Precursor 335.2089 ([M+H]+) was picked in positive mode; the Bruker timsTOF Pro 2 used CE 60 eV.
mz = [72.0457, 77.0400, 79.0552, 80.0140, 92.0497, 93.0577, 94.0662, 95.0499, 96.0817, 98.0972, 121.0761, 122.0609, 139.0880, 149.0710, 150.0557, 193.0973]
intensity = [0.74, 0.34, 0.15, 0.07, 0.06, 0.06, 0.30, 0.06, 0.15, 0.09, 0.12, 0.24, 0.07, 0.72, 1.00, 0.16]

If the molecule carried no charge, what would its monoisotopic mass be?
334.2005
Provide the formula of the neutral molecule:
C17H26N4O3
Which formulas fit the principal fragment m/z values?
193.0973 C10H13N2O2+; 150.0557 C8H8NO2+; 149.0710 C8H9N2O+; 122.0609 C7H8NO+; 96.0817 C6H10N+; 94.0662 C6H8N+; 79.0552 C6H7+; 72.0457 C3H6NO+
Groups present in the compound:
amide; urea; piperazine
SMILES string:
CN(C)C(=O)N1CCN(C(=O)c2noc3c2CCCC3)C(C)(C)C1
